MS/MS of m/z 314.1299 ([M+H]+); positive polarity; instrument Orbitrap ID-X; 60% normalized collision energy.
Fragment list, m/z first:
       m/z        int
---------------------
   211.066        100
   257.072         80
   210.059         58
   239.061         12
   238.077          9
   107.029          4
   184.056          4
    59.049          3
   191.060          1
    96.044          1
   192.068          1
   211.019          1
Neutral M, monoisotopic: 313.1227
Can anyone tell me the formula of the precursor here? C17H17FN3O2+
Which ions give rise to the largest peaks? 239.061 C14H8FN2O+, 238.077 C14H9FN3+, 211.066 C13H8FN2+, 210.059 C13H7FN2+
Annotate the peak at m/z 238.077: C14H9FN3+
Precursor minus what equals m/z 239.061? C3H9NO
What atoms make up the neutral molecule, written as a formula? C17H16FN3O2
Double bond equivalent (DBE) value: 11
Can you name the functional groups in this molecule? amide; methoxy; benzene ring; pyridine; imidazole; aryl fluoride
Proposed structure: C(COC)NC(=O)c1nc2ccccn2c1-c1ccc(F)cc1
